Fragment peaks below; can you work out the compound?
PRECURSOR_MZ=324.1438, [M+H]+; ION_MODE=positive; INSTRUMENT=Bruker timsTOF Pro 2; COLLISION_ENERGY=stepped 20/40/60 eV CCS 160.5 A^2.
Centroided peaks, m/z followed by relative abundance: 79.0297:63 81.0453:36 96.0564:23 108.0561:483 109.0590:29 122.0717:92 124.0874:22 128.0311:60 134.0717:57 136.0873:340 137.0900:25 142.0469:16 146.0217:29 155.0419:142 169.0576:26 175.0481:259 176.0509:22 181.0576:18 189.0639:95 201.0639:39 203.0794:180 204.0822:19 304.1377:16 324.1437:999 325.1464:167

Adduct [M+H]+ -> M = 324.1438 - 1.0073 = 323.1365 Da
My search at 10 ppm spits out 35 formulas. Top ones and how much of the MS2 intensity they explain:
C12H17F4N5O -1.2 ppm, 83%
C10H22N5O5P +2.1 ppm, 82%
C15H16F3N5 +2.3 ppm, 85%
C9H18FN7O5 +3.6 ppm, 77%
C12H20F3N5S -8.1 ppm, 83%
Best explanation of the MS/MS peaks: C15H16F3N5 (+2.3 ppm, RDBE 9).
Key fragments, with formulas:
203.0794 C9H10F3N2+, loss of C6H7N3
189.0639 C8H8F3N2+, loss of C7H9N3
175.0481 C7H6F3N2+, loss of C8H11N3
155.0419 C7H5F2N2+, loss of C8H12FN3
136.0873 C7H10N3+, loss of C8H7F3N2
122.0717 C6H8N3+, loss of C9H9F3N2
108.0561 C5H6N3+, loss of C10H11F3N2
The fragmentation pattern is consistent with FC(F)(F)c1cccc(N2CCCN(c3ncccn3)CC2)n1, formula C15H16F3N5.
